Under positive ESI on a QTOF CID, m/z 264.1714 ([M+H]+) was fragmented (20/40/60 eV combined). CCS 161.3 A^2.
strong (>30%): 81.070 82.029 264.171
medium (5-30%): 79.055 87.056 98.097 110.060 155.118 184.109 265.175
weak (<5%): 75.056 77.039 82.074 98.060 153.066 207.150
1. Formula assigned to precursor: C14H22N3O2+
2. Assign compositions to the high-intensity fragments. 110.060 C6H8NO+; 87.056 C3H7N2O+; 82.029 C4H4NO+; 81.070 C6H9+; 79.055 C6H7+
3. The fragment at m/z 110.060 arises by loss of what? C8H14N2O
4. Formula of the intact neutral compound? C14H21N3O2
5. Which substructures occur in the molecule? urea
6. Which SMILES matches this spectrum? c1onc(CC)c1CN(C)C(=O)NC1CC2CC2C1
7. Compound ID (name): 3-{bicyclo[3.1.0]hexan-3-yl}-1-[(3-ethyl-1,2-oxazol-4-yl)methyl]-1-methylurea
